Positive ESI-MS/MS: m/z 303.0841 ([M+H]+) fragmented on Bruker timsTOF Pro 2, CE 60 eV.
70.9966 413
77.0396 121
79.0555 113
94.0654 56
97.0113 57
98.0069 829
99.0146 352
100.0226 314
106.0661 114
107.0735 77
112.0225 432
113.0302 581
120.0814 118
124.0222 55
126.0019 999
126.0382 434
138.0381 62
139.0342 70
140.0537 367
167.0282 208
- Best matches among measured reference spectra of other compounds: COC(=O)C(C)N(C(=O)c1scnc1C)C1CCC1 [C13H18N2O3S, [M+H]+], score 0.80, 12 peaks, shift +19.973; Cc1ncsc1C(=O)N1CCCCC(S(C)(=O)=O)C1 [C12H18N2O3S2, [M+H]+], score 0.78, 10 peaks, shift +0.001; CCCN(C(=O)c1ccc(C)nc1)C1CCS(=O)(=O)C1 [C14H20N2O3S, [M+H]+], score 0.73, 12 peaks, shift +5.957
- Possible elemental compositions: C12H18N2O3S2 (+3.1 ppm), C13H11FN6S (+6.1 ppm), C14H16F2O3S (-6.6 ppm), C16H14O6 (-7.3 ppm), C12H11ClN8 (-8.9 ppm); 59 CHNOPSFCl formulas within 10 ppm
- Elemental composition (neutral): C12H18N2O3S2
- m/z 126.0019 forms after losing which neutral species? C7H15NO2S
- Any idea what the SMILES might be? O=C(c1scnc1C)N(C(C)CS(C)(=O)=O)C1CC1
